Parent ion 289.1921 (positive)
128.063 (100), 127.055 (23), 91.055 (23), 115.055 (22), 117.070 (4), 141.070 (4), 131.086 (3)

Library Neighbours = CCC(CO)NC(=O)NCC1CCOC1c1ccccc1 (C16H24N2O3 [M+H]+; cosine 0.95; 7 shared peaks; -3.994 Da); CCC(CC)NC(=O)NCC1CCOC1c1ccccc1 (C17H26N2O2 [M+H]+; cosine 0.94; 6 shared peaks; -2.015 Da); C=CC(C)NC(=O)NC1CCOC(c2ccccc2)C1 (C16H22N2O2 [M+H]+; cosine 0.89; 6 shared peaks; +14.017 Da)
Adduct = [M+H]+
Candidate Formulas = C17H24N2O2 (+3.6 ppm), C14H28N2O2S (-8.1 ppm), C10H21FN8O (+9.0 ppm), C14H25F5 (-9.8 ppm); 12 CHNOPSFCl formulas within 10 ppm
Formula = C17H24N2O2
Precursor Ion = C17H25N2O2+
Smiles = CC1CC1CNC(=O)NCC1CCOC1c1ccccc1
Instrument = Bruker timsTOF Pro 2
Collision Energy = 60 eV
